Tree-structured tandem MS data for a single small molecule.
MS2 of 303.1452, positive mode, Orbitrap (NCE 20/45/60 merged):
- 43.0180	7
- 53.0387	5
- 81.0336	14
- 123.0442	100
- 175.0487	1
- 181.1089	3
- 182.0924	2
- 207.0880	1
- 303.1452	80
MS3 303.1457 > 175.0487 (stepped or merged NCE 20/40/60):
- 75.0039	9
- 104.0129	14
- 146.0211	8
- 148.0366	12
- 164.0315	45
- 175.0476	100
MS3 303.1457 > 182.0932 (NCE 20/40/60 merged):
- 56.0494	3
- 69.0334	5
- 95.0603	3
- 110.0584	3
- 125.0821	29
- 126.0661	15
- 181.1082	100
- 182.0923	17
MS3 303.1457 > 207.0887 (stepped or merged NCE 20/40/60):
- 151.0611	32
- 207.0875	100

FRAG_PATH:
C15H19N4O3+ -(C6H8O)-> C9H11N4O2+
adduct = [M+H]+
formula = C15H18N4O3
smiles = N(C(=O)c1cc(C)oc1C)c1nn(C)c2c1CC(C)C(=O)N2
